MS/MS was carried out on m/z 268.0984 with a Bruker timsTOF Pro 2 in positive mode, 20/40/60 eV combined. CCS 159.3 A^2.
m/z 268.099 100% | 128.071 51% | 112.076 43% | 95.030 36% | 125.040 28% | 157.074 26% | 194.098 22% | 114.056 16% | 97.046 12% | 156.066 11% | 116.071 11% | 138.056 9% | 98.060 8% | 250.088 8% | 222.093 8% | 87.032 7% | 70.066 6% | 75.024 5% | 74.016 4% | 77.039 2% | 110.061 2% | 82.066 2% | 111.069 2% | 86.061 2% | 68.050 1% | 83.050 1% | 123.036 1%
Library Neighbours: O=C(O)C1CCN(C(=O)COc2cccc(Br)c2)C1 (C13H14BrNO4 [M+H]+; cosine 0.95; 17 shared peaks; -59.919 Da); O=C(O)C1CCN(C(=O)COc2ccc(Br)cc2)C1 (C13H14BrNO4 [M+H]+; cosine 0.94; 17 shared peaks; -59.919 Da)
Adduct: [M+H]+
Candidate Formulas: C13H14FNO4 (+1.6 ppm), C11H16F3NOS (+2.4 ppm), C8H15ClFN5O2 (+4.8 ppm), C11H11F2N5O (-7.6 ppm), C8H17N3O5S (+8.4 ppm); 20 CHNOPSFCl formulas within 10 ppm
Formula: C13H14FNO4
Rdbe: 7
Smiles: O=C(O)C1CCN(C(=O)COc2cccc(F)c2)C1
